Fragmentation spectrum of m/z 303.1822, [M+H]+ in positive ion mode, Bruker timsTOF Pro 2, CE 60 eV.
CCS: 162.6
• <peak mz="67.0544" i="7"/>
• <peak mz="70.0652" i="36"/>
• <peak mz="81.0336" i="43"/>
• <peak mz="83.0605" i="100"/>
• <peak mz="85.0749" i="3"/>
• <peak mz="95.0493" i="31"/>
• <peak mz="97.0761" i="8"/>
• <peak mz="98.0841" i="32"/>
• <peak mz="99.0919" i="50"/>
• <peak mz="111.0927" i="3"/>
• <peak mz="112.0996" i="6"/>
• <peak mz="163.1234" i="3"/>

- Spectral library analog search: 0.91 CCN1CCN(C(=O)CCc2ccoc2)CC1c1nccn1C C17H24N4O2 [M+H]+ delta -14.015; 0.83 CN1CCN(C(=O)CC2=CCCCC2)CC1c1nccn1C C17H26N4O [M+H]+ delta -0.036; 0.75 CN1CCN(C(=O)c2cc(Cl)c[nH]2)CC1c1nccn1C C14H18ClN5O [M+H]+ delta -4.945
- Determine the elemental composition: C16H22N4O2
- Annotate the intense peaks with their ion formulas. 99.0919 C5H11N2+, 98.0841 C5H10N2+, 97.0761 C5H9N2+, 95.0493 C6H7O+, 83.0605 C4H7N2+, 81.0336 C5H5O+, 70.0652 C4H8N+, 67.0544 C5H7+
- What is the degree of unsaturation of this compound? 8
- Output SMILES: CN1CCN(C(=O)CCc2ccoc2)CC1c1nccn1C
